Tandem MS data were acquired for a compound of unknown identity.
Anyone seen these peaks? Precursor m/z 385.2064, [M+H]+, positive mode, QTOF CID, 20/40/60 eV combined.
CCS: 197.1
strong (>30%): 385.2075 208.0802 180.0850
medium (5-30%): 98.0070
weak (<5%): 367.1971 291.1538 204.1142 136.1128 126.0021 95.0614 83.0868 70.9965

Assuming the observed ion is [M+H]+, M is 385.2064 - 1.0073 = 384.1991 Da.
formula_candidates=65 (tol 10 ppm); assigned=C21H28N4OS; error=+1.9 ppm; rdbe=10
Taking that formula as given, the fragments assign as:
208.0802 C11H14NOS+, loss of C10H15N3
204.1142 C11H14N3O+, loss of C10H15NS
180.0850 C10H14NS+, loss of C11H15N3O
126.0021 C5H4NOS+, loss of C16H25N3
98.0070 C4H4NS+, loss of C17H25N3O
With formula C21H28N4OS, the structure that explains the spectrum is Cc1nc(C2CCCCC2)sc1C(=O)N1CCC(Nc2ccccn2)CC1.
